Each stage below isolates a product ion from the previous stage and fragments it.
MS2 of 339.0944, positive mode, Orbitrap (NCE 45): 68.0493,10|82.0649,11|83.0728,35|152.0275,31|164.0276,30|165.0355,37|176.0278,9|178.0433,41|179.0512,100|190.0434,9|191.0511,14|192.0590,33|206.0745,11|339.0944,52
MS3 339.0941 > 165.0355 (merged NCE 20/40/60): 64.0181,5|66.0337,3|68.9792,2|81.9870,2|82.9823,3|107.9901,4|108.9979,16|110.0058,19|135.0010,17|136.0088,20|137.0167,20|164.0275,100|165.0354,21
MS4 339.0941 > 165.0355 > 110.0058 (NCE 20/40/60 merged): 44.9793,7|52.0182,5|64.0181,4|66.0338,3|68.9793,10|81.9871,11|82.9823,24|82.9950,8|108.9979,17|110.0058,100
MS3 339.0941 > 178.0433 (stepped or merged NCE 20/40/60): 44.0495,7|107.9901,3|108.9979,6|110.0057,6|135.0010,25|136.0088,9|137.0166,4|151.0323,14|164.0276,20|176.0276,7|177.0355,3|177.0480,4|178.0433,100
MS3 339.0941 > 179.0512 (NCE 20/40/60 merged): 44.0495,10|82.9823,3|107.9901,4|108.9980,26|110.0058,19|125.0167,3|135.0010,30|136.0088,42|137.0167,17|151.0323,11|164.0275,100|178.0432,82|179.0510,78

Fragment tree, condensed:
C14H19N4O2S2+ -(C7H12NO2S)-> C7H7N3S+ -(C2H3N2)-> C5H4NS+
C14H19N4O2S2+ -(C6H11NO2S)-> C8H8N3S+
C14H19N4O2S2+ -(C6H10NO2S)-> C8H9N3S+
1. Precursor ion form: [M+H]+
2. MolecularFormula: C14H18N4O2S2
3. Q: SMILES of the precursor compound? O=S(=O)(C1CC1)N1CCCN(c2ncnc3sccc23)CC1
